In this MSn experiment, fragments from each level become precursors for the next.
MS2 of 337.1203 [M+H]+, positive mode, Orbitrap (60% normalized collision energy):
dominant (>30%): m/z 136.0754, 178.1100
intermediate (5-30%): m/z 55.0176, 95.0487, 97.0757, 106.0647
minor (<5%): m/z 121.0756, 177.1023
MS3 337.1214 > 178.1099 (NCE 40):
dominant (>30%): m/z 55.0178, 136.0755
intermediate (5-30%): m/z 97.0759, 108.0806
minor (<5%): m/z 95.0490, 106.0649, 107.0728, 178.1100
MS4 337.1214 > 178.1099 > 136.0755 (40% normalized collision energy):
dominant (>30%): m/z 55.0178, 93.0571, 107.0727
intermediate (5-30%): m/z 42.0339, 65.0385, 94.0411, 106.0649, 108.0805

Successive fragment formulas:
C16H21N2O4S+ -(C6H7O3S)-> C10H14N2O+ -(C2H4N)-> C8H10NO+
{"formula": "C16H20N2O4S", "smiles": "O=S(=O)(c1ccccc1)N1CCN(CC(O)c2ccco2)CC1"}
